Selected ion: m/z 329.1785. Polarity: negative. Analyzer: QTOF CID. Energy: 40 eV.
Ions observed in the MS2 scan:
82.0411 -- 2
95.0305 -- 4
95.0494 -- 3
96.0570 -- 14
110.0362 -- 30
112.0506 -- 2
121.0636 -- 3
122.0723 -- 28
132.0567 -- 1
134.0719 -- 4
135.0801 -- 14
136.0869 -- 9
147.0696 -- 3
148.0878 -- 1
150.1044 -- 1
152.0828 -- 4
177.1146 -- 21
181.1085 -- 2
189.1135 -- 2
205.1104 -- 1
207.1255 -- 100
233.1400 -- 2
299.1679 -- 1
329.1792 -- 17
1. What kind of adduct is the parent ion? [M-H]-
2. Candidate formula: C18H23FN4O
3. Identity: 3-(2-fluorophenyl)-N-{[(2S,3S)-2-(5-methyl-4H-1,2,4-triazol-3-yl)oxolan-3-yl]methyl}cyclobutan-1-amine
4. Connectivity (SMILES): Cc1nnc(C2OCCC2CNC2CC(c3ccccc3F)C2)[nH]1
